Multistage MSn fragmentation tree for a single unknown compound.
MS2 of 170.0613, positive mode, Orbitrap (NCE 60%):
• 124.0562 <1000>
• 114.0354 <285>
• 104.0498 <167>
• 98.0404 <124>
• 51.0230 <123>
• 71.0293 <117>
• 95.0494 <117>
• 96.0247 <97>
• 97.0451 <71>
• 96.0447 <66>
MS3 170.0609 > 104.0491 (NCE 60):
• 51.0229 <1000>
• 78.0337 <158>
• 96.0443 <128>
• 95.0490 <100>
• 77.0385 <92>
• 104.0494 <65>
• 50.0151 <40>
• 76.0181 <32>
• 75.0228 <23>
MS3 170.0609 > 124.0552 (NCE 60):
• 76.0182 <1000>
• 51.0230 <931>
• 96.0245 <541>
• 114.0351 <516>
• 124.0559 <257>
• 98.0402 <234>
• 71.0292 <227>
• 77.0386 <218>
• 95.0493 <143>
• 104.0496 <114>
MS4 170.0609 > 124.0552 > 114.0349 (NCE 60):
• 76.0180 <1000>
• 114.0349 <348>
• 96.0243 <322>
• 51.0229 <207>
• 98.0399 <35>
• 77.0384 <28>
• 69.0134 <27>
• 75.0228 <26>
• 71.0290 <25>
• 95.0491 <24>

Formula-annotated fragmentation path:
C8H9FNO2+ -(CH3FO2)-> C7H6N+
C8H9FNO2+ -(CH2O2)-> C7H7FN+
ADDUCT	[M+H]+
FORMULA	C8H8FNO2
SMILES	C(C)(C(=O)O)c1ncccc1F
NAME	potassium 2-(3-fluoropyridin-2-yl)propanoate
